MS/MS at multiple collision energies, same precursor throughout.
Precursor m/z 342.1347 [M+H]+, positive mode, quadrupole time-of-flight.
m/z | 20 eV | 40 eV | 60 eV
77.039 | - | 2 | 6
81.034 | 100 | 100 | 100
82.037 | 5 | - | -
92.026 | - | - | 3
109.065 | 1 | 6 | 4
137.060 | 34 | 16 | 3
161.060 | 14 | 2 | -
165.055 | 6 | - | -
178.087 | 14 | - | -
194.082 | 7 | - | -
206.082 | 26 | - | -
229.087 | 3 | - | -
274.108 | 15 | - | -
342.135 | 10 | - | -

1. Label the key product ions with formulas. 274.108 C15H16NO4+; 206.082 C11H12NO3+; 178.087 C10H12NO2+; 161.060 C10H9O2+; 137.060 C8H9O2+; 81.034 C5H5O+
2. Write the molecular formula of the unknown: C19H19NO5
3. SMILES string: COc1ccc(OCC(=O)N(Cc2ccco2)Cc2ccco2)cc1
